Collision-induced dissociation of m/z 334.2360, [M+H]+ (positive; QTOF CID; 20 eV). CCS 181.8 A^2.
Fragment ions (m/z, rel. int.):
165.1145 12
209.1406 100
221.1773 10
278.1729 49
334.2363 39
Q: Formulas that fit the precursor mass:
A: C13H28FN7O2 (-0.4 ppm), C15H32ClN5O (-2.4 ppm), C16H27N7O (+3.0 ppm), C16H35N3S2 (+4.5 ppm); 14 CHNOPSFCl formulas within 10 ppm
Q: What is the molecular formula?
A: C16H27N7O
Q: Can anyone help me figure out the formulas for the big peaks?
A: 278.1729 C12H20N7O+; 209.1406 C10H17N4O+; 165.1145 C8H13N4+
Q: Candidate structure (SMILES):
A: COCc1n[nH]c(C2CCCCN2Cc2ncnn2C(C)(C)C)n1
Q: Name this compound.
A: 1-[(1-tert-butyl-1H-1,2,4-triazol-5-yl)methyl]-2-[3-(methoxymethyl)-1H-1,2,4-triazol-5-yl]piperidine
